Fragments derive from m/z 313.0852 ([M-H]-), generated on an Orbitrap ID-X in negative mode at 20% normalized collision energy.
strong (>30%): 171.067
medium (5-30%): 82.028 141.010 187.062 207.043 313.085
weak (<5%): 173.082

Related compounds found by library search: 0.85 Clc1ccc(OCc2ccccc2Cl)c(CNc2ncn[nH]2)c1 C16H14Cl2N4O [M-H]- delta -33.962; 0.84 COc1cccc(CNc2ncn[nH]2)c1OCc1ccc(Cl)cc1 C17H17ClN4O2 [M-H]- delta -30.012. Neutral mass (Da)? 314.0934. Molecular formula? C16H15ClN4O. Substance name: N-{2-[(3-chlorobenzyl)oxy]benzyl}-1H-1,2,4-triazol-3-amine. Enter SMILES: Clc1cccc(COc2ccccc2CNc2ncn[nH]2)c1.
